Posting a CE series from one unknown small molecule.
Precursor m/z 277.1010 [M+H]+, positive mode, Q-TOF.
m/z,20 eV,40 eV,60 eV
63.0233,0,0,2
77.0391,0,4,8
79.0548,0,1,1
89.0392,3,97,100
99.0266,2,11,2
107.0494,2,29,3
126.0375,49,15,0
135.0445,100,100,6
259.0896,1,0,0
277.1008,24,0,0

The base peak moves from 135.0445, C8H7O2+, at the lowest energy to 89.0392, C7H5+, at the highest.
fragments: 135.0445 C8H7O2+; 126.0375 C6H8NS+; 107.0494 C7H7O+; 89.0392 C7H5+
formula: C14H16N2O2S
smiles: CCc1cnc(CNC(=O)c2cccc(CO)c2)s1
name: N-[(5-ethyl-1,3-thiazol-2-yl)methyl]-3-(hydroxymethyl)benzamide
